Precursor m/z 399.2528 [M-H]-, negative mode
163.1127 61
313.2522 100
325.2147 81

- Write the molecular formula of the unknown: C25H36O4
- SMILES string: CC(C(=O)O)C1CCC2(C)C3C(=O)C=C4C(CCC(=O)C4(C)C)C3(C)CCC12C
- Which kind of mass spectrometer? Orbitrap ID-X
- CE: 60% (normalized)
